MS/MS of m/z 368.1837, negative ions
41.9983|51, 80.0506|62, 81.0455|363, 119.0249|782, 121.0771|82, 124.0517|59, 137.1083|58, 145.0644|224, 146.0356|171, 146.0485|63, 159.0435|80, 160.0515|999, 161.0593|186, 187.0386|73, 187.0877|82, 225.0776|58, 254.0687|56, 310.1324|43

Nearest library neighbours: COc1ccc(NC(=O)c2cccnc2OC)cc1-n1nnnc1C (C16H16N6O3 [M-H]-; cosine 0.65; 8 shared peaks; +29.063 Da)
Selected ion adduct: [M-H]-
Which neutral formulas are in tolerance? C18H23N7O2 (-0.9 ppm), C23H25F2NO (+1.5 ppm), C17H27N3O6 (+2.7 ppm), C15H24FN7O3 (-4.0 ppm); 27 CHNOPSFCl formulas within 5 ppm
Candidate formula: C18H23N7O2
Note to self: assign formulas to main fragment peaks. 160.0515 C8H6N3O-; 145.0644 C8H7N3-; 81.0455 C4H5N2-
What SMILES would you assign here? COc1ccc(NC(=O)c2cnn(C(C)(C)C)c2C)cc1-n1nnnc1C
Instrument: Orbitrap ID-X
Energy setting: NCE 60%
